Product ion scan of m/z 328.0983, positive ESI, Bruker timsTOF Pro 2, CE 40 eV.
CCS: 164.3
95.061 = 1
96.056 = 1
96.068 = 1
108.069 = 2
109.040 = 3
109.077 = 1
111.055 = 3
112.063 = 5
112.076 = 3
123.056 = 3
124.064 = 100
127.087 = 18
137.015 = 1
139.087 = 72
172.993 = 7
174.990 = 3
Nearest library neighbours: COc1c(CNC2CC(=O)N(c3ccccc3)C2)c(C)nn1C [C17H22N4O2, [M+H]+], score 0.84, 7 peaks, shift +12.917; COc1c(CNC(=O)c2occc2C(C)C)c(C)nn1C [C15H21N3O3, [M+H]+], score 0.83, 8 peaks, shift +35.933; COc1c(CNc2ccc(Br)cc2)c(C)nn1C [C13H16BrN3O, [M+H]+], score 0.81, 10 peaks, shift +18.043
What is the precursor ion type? [M+H]+
Formula: C15H19Cl2N3O
Peak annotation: 172.993 C8H7Cl2+; 139.087 C7H11N2O+; 127.087 C6H11N2O+
Moieties: methoxy, secondary amine, benzene ring, pyrazole, aryl chloride
Suggested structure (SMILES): COc1c(CNC(C)c2ccc(Cl)c(Cl)c2)c(C)nn1C
